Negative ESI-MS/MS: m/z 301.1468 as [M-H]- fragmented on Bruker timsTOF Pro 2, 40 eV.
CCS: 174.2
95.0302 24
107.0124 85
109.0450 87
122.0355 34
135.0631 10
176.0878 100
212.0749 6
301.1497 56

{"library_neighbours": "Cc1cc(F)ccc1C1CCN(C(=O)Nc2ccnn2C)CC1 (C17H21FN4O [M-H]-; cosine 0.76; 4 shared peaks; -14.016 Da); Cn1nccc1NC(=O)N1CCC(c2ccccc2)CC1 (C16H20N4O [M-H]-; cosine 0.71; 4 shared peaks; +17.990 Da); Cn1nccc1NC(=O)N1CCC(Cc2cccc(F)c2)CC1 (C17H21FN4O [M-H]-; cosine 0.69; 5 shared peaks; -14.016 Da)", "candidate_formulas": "C16H19FN4O (-0.7 ppm), C10H24ClFN4O3 (+6.6 ppm), C9H24FN4O4P (+7.1 ppm), C18H22O4 (+7.5 ppm), C11H25F2N2O3P (-10.0 ppm); 25 CHNOPSFCl formulas within 10 ppm", "formula": "C16H19FN4O", "fragments": "176.0878 C11H11FN-, 122.0355 C5H4N3O-, 109.0450 C7H6F-, 107.0124 C4HN3O-, 95.0302 C6H4F-", "smiles": "C(c1ccc(F)cc1)C1CCN(C(=O)Nc2ccnn2C)C1"}
